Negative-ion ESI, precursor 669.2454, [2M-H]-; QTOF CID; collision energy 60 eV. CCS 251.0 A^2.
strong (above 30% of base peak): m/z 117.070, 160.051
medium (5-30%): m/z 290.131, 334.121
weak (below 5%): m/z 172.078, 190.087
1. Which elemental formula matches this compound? C19H17N3O3
2. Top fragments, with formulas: 334.121 C19H16N3O3-, 160.051 C8H6N3O-, 117.070 C9H9-
3. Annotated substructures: carboxylic acid; amide; benzene ring; pyridine; pyrrolidine; pyrazole
4. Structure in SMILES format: O=C(O)C1CN(C(=O)c2cnn3ccccc23)CC1c1ccccc1
